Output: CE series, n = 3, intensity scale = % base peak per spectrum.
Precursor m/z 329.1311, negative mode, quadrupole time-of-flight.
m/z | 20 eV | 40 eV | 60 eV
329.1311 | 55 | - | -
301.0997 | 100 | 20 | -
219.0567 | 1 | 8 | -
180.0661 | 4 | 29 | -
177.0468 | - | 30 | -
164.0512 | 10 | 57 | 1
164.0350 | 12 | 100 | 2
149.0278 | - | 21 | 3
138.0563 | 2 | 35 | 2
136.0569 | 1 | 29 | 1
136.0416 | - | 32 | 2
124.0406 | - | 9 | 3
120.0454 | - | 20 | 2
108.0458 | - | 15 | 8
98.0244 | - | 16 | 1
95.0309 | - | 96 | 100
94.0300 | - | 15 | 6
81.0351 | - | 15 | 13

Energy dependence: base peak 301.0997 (C16H14FN2O3-) at low CE -> 95.0309 (C6H4F-) at high CE.
ADDUCT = [M-H]-
FORMULA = C18H19FN2O3
SMILES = Cc1occc1C(=O)NCC(=O)NC1(c2ccc(F)cc2)CCC1
